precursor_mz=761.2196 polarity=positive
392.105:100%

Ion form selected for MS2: [2M+Na]+. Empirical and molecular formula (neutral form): C19H19N3O3S. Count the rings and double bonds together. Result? 12. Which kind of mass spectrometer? Bruker timsTOF Pro 2. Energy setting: 40 eV. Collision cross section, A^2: 252.0.
